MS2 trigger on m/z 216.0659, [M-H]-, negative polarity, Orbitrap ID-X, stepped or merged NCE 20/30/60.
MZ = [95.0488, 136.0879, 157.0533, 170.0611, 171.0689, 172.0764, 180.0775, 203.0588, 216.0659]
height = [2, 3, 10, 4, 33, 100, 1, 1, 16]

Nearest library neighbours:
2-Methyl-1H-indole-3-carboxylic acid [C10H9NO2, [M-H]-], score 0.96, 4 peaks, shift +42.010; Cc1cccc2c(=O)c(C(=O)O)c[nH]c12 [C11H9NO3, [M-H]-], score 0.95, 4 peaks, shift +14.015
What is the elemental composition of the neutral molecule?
C12H11NO3
Precursor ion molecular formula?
C12H10NO3-
Losses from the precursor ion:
CO2 (carbon dioxide) to 172.0764, CH2O2 (formic acid (or H2O + CO)) to 170.0611
Groups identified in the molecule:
carboxylic acid, benzene ring, pyridine
SMILES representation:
Cc1cc(C)c2[nH]cc(C(=O)O)c(=O)c2c1
